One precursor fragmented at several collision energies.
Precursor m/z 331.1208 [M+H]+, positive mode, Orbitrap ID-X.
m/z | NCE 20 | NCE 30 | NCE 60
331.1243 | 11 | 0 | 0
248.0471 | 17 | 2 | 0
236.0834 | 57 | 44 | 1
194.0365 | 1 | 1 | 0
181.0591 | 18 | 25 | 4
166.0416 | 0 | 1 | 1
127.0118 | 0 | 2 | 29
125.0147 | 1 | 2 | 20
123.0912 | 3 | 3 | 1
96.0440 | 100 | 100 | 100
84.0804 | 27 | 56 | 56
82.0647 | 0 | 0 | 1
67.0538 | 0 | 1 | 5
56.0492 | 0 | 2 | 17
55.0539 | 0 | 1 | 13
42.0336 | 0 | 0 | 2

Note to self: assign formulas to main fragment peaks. 236.0834 C13H15ClNO+, 125.0147 C7H6Cl+, 96.0440 C5H6NO+, 84.0804 C5H10N+, 56.0492 C3H6N+, 55.0539 C4H7+. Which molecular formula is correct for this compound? C18H19ClN2O2. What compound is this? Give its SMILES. O=C(Cc1ccc(Cl)cc1)N1CCC(Oc2ccncc2)CC1.
